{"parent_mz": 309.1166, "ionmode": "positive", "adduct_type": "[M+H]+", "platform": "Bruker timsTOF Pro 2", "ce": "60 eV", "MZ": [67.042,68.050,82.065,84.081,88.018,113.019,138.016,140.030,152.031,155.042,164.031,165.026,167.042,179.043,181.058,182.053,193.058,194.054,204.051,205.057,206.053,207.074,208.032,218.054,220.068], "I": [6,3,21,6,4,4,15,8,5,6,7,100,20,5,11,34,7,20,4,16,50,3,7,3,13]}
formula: C14H14F2N4O2
groups: methoxy; aniline nitrogen; carbamate; benzene ring; pyrrolidine; pyrimidine; aryl fluoride
smiles: COC(=O)N1CCC(Nc2ncnc3cc(F)c(F)cc23)C1
